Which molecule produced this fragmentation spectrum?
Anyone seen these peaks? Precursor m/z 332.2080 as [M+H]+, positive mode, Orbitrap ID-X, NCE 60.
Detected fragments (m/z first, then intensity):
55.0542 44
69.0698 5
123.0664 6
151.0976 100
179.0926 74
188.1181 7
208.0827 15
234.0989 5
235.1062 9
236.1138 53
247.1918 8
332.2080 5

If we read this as [M+H]+, the neutral should be 332.2080 - 1.0073 = 331.2007 Da.
Within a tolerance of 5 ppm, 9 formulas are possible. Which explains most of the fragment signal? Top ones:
C17H25N5O2 -0.3 ppm, 100%
C17H33NOS2 +1.1 ppm, 38%
C12H26ClN9 +2.3 ppm, 48%
C12H28F3N5S -3.1 ppm, 16%
C14H26FN5O3 -3.8 ppm, 48%
C17H25N5O2 accounts for the largest share of fragment intensity and is selected (-0.3 ppm, RDBE 8).
Interpretation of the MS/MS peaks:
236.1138 C10H14N5O2+, loss of C7H12
235.1062 C10H13N5O2+, loss of C7H13
234.0989 C10H12N5O2+, loss of C7H14
208.0827 C8H10N5O2+, loss of C9H16
179.0926 C8H11N4O+, loss of C9H15NO
151.0976 C7H11N4+, loss of C10H15NO2
55.0542 C4H7+, loss of C13H19N5O2
Each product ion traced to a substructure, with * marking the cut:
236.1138 *N1CCCn2c1nc1c2c(=O)n(C)c(=O)n1C
235.1062 *N1CCCn2c1nc1c2c(=O)n(C)c(=O)n1C
234.0989 *N1CCCn2c1nc1c2c(=O)n(C)c(=O)n1C
The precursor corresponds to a C17H25N5O2 species with structure CC1CCC(N2CCCn3c2nc2c3c(=O)n(C)c(=O)n2C)CC1.
